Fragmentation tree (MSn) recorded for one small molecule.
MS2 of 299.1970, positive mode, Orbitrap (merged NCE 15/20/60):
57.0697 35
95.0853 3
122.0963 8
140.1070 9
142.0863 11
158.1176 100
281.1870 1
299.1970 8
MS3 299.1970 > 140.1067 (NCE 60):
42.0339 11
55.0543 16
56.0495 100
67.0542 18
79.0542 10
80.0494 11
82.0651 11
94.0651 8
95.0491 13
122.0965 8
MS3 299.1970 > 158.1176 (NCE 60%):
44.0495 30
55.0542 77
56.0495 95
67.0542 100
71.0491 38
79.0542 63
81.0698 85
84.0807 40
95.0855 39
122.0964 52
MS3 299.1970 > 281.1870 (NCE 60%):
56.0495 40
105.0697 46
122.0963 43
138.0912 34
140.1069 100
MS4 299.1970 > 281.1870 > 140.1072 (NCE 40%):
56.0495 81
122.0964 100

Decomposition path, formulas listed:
C15H27N2O4+ -(C7H13NO3)-> C8H14NO+
C15H27N2O4+ -(C7H11NO2)-> C8H16NO2+
C15H27N2O4+ -(H2O)-> C15H25N2O3+ -(C7H11NO2)-> C8H14NO+
Which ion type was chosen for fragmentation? [M+H]+
Candidate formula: C15H26N2O4
Canonical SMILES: CC(C)(C)C(=O)NCC(=O)N1CCC(CCC(=O)O)CC1
